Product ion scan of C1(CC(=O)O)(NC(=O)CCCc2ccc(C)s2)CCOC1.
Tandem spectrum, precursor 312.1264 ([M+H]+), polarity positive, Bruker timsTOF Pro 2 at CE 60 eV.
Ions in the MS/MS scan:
67.0553, 27 C5H7+
77.0392, 100 C6H5+
78.0467, 30 C6H6+
79.0548, 48 C6H7+
83.0499, 54 C5H7O+
91.0550, 95
97.0113, 167 C5H5S+
99.0268, 39 C5H7S+
103.0549, 23
105.0711, 68
111.0267, 999 C6H7S+
115.0544, 31
116.0621, 31
125.0429, 166 C7H9S+
134.0190, 85 C8H6S+
139.0585, 52 C8H11S+
149.0419, 59 C9H9S+
167.0534, 34 C9H11OS+
Collision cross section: 164.4
